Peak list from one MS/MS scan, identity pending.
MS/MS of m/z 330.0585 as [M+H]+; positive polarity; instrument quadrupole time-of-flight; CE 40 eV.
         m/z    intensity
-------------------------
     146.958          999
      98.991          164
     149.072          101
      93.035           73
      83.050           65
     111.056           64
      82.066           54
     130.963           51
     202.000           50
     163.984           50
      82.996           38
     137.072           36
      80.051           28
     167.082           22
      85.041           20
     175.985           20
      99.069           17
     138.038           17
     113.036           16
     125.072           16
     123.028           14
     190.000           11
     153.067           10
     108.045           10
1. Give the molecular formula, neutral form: C12H15N3O4S2
2. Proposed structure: Cc1noc(C2CCC(CNS(=O)(=O)c3cccs3)O2)n1
3. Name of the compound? N-{[(2R,5S)-5-(3-methyl-1,2,4-oxadiazol-5-yl)oxolan-2-yl]methyl}thiophene-2-sulfonamide
